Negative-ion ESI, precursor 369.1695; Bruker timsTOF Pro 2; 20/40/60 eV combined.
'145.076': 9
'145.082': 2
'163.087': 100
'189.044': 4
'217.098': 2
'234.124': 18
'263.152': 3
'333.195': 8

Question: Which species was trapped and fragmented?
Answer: [M+Cl]-
Question: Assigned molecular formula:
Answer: C17H26N4O3
Question: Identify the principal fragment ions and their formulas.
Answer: 234.124 C12H16N3O2-, 163.087 C9H11N2O-, 145.076 C9H9N2-
Question: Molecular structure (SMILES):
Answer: Cc1cccc(N(CCC(N)=O)CC(=O)NC(=O)NC(C)(C)C)c1
Question: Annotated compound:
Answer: 3-({2-[(tert-butylcarbamoyl)amino]-2-oxoethyl}(3-methylphenyl)amino)propanamide
